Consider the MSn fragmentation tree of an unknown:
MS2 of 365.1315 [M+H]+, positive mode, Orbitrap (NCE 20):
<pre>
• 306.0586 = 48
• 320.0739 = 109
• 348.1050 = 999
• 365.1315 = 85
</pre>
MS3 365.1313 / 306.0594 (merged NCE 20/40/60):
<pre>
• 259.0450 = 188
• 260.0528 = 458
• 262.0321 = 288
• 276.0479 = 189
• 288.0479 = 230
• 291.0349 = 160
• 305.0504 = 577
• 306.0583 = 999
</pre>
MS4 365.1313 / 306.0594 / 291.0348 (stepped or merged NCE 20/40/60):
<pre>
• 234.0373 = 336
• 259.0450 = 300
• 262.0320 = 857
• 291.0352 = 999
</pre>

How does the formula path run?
C21H21N2O2S+, minus C3H9N gives C18H12NO2S+, minus CH3 gives C17H9NO2S+
{"formula": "C21H20N2O2S", "smiles": "Cc1cc(O)c(-c2ccc(C(C)CN)cc2)c2c1[nH]c(=O)c1sccc12"}
